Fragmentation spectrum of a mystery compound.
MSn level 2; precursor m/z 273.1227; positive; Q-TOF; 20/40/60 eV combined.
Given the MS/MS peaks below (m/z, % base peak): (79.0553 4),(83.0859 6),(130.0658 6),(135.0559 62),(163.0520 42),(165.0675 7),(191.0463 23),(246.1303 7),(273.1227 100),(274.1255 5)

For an [M+H-NH3]+ ion, the uncharged species has mass 273.1227 + 16.0193 = 289.1420 Da.
Formula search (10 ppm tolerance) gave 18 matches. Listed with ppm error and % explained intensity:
C9H20N7O2P +1.3 ppm, 93%
C15H19N3O3 -2.3 ppm, 93%
C8H16FN9O2 +3.0 ppm, 93%
Tied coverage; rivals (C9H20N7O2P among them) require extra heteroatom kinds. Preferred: C15H19N3O3, -2.3 ppm, RDBE 8.
Working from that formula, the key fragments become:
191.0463 C9H7N2O3+, loss of C6H10
165.0675 C8H9N2O2+, loss of C7H8O
163.0520 C8H7N2O2+, loss of C7H10O
135.0559 C7H7N2O+, loss of C8H10O2
130.0658 C9H8N+, loss of C6H9NO3
The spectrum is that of 3-amino-N-(3-oxo-3,4-dihydro-2H-1,4-benzoxazin-7-yl)cyclohexane-1-carboxamide, C15H19N3O3, SMILES O=C1COc2cc(NC(=O)C3CCCC(N)C3)ccc2N1.
